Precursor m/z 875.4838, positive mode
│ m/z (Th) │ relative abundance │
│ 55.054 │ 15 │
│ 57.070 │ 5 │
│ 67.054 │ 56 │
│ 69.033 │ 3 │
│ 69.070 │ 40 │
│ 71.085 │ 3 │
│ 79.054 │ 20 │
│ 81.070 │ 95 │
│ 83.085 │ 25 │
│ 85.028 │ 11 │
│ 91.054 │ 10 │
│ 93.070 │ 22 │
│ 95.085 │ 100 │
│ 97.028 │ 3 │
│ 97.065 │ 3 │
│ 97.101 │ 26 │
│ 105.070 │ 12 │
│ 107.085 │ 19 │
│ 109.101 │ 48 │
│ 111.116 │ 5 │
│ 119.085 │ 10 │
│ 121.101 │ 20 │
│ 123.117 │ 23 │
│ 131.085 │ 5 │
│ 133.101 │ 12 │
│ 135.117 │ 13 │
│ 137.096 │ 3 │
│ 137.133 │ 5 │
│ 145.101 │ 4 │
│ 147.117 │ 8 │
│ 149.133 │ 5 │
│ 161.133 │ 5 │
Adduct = [M+H]+
Formula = C40H74O20
Fragments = 109.101 C8H13+, 95.085 C7H11+, 81.070 C6H9+, 69.070 C5H9+, 67.054 C5H7+
Class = Fatty Acyls / Fatty acyl glycosides
Groups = carboxylic acid; alcohol; glycoside; long alkyl chain
Smiles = CC(CCCCCC(CCCCCCCCCCCC(CC(=O)O)OC1OC(CO)C(O)C(O)C1O)OC1OC(CO)C(O)C(O)C1O)OC1OC(CO)C(O)C(O)C1O
Instrument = Orbitrap ID-X
Collision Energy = NCE 60
